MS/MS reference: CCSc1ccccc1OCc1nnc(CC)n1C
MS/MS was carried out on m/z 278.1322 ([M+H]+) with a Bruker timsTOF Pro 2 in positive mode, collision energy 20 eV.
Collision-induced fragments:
> 30 %: m/z 124.0878	125.0955	278.1326
5–30 %: m/z 217.1214	249.0931
≤ 5 %: m/z 200.1183
Ion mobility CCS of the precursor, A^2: 164.3
